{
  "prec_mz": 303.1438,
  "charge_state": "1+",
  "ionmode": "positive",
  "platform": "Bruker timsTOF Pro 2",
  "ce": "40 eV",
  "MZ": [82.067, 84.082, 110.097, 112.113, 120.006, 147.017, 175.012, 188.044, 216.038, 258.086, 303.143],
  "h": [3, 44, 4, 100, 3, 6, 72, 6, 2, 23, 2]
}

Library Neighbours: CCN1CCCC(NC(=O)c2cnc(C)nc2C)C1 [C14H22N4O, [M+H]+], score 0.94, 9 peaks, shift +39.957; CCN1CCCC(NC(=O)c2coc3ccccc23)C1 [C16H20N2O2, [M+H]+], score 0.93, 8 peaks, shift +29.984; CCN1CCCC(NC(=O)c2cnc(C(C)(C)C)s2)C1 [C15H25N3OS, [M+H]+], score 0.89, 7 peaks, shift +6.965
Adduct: [M+H]+
Formula: C13H17F3N4O
Neutral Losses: C2H7N (dimethylamine or ethylamine) to 258.086
Groups: amide; tertiary amine; piperidine; pyrimidine; trifluoromethyl
Smiles: CCN1CCCC(NC(=O)c2cnc(C(F)(F)F)nc2)C1
